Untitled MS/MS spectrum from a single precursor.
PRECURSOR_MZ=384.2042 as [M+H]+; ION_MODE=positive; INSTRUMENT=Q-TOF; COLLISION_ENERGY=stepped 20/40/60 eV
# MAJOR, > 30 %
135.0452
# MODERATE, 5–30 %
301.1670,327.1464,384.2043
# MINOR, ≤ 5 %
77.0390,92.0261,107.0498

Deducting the [M+H]+ adduct from the precursor gives 384.2042 - 1.0073 = 383.1969 Da.
There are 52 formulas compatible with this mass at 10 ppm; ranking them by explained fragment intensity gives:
C17H26FN5O4 +0.1 ppm, 100%
C18H30N3O4P -1.2 ppm, 100%
C19H30ClN3O3 -1.7 ppm, 100%
C20H25N5O3 +3.1 ppm, 100%
C20H33NO2S2 +4.3 ppm, 100%
Tie-break: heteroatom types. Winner C20H25N5O3 (+3.1 ppm, RDBE 11); runner-up C17H26FN5O4 needs more element kinds.
Interpretation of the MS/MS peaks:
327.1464 C17H19N4O3+, loss of C3H7N
301.1670 C16H21N4O2+, loss of C4H5NO
135.0452 C8H7O2+, loss of C12H19N5O; methylenedioxybenzyl or methoxybenzoyl
107.0498 C7H7O+, loss of C13H19N5O2
77.0390 C6H5+, loss of C14H21N5O3; phenyl
The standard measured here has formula C20H25N5O3 and structure COc1ccc(C(=O)Nc2c[nH]nc2C2CCCN(C(=O)NC3CC3)C2)cc1.
